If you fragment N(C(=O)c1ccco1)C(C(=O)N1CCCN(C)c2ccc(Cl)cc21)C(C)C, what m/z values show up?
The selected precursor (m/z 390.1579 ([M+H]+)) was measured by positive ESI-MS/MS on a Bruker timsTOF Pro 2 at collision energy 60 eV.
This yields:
95.0133 Th / 100 = C5H3O2+ | 153.0218 Th / 7 = C7H6ClN2+ | 154.0294 Th / 5 | 166.0865 Th / 4 = C9H12NO2+ | 169.0530 Th / 7 = C8H10ClN2+ | 182.0609 Th / 14
